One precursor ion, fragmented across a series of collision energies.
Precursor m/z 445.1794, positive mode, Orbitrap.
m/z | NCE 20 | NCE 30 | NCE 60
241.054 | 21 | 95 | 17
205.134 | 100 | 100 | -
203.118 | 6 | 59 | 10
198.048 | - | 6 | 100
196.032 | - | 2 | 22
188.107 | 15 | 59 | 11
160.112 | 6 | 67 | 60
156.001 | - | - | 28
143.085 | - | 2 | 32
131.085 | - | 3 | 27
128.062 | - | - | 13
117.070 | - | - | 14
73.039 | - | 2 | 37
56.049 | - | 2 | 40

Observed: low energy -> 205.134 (C12H17N2O+) base peak; high energy -> 198.048 (C10H10ClFN+) base peak.
ADDUCT: [M+H]+
FORMULA: C23H26ClFN4O2
SMILES: NC(=O)C1(c2ccccc2)CCN(C(=O)NC2CCN(c3ccc(Cl)c(F)c3)C2)CC1
